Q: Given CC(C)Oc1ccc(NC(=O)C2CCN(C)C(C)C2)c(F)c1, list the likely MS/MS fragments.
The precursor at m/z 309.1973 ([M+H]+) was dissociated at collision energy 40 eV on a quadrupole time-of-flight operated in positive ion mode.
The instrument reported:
83.086 24
108.081 7
112.113 29
123.105 6
126.036 9
140.108 100
236.109 9
249.140 9
